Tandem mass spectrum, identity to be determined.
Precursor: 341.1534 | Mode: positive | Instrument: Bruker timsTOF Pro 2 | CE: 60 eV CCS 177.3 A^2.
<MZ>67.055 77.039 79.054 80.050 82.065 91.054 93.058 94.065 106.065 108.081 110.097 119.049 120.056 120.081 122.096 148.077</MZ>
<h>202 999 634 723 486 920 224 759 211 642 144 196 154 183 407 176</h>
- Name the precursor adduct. [M+H]+
- Neutral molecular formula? C16H24N2O4S
- Candidate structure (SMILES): C(COc1ccc(S(=O)(=O)N(C)C)cc1)N1CC2C(CO)C2C1
